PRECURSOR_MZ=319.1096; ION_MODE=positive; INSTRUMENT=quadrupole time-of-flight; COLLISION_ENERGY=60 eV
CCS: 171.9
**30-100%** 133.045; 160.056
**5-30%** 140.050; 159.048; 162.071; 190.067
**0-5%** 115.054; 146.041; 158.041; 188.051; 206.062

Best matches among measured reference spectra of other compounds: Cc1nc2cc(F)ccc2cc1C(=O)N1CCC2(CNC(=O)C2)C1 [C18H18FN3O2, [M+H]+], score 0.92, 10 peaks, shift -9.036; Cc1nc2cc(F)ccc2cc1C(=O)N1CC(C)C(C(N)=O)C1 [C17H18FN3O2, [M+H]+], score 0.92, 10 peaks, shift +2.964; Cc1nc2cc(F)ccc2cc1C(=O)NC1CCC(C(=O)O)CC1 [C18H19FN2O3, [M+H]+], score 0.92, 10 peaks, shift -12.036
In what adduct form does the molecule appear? [M+H]+
Possible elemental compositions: C16H15FN2O4 (+2.3 ppm), C16H18N2O3S (-4.7 ppm), C16H15F5O (-6.2 ppm), C10H24FN2O2PS2 (+7.0 ppm), C7H14F4N8S (+7.9 ppm); 68 CHNOPSFCl formulas within 10 ppm
What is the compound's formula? C16H15FN2O4
Groups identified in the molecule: carboxylic acid; amide; benzene ring; pyridine; morpholine; aryl fluoride
Identify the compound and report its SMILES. c1(C)nc2cc(F)ccc2cc1C(=O)N1CCOCC1C(=O)O
